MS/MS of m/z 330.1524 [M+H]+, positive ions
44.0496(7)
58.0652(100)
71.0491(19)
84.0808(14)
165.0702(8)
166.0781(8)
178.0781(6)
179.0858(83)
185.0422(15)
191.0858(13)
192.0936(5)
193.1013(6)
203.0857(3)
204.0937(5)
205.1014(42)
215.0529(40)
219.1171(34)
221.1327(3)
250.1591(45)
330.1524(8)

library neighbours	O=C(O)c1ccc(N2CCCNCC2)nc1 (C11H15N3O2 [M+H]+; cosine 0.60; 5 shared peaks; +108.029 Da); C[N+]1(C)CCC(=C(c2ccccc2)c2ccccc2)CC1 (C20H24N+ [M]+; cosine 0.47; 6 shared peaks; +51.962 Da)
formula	C19H23NO2S
precursor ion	C19H24NO2S+
groups	sulfone, tertiary amine, benzene ring
smiles	CN(C)CCCC1c2ccccc2-c2ccccc2CS1(=O)=O
instrument	Orbitrap ID-X
collision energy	NCE 45%
